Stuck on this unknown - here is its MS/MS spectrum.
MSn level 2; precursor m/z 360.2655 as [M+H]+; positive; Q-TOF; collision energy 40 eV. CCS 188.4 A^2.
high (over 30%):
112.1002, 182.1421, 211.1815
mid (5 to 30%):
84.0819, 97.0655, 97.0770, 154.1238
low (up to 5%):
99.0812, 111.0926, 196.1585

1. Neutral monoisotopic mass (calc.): 359.2573
2. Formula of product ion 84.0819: C5H10N+
3. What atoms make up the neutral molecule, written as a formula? C21H33N3O2
4. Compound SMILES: CCc1ccccc1NC(=O)C(C)N1CCN(CC2CCOCC2)CC1
